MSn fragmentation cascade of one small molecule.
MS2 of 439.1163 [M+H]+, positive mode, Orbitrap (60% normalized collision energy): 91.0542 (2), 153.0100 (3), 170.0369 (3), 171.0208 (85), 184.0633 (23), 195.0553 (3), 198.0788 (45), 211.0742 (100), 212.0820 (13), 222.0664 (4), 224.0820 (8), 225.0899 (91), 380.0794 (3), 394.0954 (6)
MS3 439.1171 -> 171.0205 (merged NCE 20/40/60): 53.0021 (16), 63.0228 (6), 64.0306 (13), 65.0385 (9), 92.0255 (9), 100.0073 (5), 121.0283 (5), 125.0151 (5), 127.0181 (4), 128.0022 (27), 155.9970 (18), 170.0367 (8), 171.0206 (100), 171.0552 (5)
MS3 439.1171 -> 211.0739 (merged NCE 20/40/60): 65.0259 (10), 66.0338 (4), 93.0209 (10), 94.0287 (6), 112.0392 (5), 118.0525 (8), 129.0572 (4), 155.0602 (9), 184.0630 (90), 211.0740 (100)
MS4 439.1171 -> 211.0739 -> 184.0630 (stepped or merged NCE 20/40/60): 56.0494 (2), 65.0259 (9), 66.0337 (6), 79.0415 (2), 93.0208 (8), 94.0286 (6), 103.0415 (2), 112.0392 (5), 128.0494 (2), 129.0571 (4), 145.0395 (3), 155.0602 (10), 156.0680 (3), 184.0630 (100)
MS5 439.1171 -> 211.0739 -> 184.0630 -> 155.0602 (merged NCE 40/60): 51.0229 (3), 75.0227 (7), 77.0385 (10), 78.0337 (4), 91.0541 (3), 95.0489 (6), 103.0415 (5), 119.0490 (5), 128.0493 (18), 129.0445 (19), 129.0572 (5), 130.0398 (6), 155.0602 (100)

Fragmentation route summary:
C22H20ClN4O4+ -(C14H12N4O2)-> C8H8ClO2+
1. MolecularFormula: C22H19ClN4O4
2. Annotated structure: COc1cc(CNc2cccc(-c3nc4ncccc4o3)c2)cc(Cl)c1OCC(N)=O
